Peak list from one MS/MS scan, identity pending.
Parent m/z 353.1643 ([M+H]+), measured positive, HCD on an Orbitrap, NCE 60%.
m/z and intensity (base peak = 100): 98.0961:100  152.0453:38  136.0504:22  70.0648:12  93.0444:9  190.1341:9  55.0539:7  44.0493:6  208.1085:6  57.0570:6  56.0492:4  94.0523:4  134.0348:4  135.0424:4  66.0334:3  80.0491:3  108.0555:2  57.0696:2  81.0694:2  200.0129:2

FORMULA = C16H24N4O3S
GROUPS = sulfonamide; pyridine
SMILES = CCCCn1nc2ccc(S(=O)(=O)N3CCCCCC3)cn2c1=O
NAME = 6-(AZEPANE-1-SULFONYL)-2-BUTYL-2H,3H-[1,2,4]TRIAZOLO[4,3-A]PYRIDIN-3-ONE
